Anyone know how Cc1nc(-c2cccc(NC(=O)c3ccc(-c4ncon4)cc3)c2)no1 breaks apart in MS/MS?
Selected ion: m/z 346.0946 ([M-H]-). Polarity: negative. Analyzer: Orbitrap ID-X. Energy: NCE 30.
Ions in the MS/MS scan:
#1 Masse 69.0089 Int. 2 C2HN2O-
#2 Masse 117.0453 Int. 29 C7H5N2-
#3 Masse 132.0562 Int. 18 C7H6N3-
#4 Masse 158.0354 Int. 19 C8H4N3O-
#5 Masse 261.0775 Int. 3
#6 Masse 274.0728 Int. 4
#7 Masse 276.0884 Int. 100
#8 Masse 304.0836 Int. 4 C16H10N5O2-
#9 Masse 346.0946 Int. 3 C18H12N5O3-
